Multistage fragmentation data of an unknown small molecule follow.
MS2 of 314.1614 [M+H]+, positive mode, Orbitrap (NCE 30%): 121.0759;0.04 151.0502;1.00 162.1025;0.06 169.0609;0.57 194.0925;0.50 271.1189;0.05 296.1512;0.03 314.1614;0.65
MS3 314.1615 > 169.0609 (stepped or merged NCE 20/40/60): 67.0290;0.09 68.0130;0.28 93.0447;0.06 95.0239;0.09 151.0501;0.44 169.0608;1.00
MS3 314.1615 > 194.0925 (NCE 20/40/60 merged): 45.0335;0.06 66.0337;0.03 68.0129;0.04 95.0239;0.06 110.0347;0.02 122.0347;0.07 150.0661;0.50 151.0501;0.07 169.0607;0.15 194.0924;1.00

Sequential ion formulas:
C16H20N5O2+ -(C7H8N2)-> C9H12N3O2+
1. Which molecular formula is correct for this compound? C16H19N5O2
2. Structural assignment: O=C(c1cc2n(n1)CCCO2)N1CCN(c2ccccn2)CC1
